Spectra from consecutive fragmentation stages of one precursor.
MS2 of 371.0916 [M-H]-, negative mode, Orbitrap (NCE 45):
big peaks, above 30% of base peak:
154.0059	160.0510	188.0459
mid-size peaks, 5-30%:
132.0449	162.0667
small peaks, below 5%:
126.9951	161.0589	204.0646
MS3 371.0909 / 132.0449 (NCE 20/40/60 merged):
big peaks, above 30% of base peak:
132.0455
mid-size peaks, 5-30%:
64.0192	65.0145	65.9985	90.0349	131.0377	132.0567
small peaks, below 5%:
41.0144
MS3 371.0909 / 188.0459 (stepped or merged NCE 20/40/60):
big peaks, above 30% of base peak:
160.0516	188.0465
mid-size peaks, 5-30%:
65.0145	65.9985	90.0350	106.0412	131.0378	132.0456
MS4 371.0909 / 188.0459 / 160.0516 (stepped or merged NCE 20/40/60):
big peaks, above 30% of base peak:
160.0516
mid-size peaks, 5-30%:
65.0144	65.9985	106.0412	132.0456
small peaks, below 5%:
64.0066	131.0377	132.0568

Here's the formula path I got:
C18H16ClN4O3-, minus C10H10ClN3O2 gives C8H6NO-
C18H16ClN4O3-, minus C9H10ClNO gives C9H6N3O2-, minus CO gives C8H6N3O-
{"formula": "C18H17ClN4O3", "smiles": "c1c[nH]n2c(=O)c(CC(=O)NC3CCOc4c(Cl)cccc43)c(C)nc12"}
